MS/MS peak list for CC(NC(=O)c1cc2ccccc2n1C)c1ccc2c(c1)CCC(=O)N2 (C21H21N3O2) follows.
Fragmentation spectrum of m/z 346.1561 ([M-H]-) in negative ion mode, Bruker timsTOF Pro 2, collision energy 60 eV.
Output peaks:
m/z, Abund, Annotation
172.078, 100, C11H10NO-
170.060, 28, C11H8NO-
146.061, 37, C9H8NO-
144.082, 20, C10H10N-
144.078, 3, 
144.045, 5, C9H6NO-
142.068, 4, C10H8N-
131.038, 4, C8H5NO-
130.066, 47, C9H8N-
128.050, 7, C9H6N-
116.050, 8, C8H6N-
115.043, 16, C8H5N-
